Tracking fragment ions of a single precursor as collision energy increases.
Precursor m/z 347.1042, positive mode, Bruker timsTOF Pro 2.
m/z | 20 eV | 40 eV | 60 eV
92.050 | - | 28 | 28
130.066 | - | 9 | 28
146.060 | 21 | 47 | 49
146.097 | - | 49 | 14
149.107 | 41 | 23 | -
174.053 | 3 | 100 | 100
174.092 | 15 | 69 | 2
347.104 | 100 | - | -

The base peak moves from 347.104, C15H18F3N2O2S+, at the lowest energy to 174.053, C8H7F3N+, at the highest.
ADDUCT	[M+H]+
FORMULA	C15H17F3N2O2S
NAME	4-{2-oxo-1-[4-(trifluoromethyl)phenyl]pyrrolidin-3-yl}-1lambda4-thiomorpholin-1-one
SMILES	O=C1C(N2CCS(=O)CC2)CCN1c1ccc(C(F)(F)F)cc1
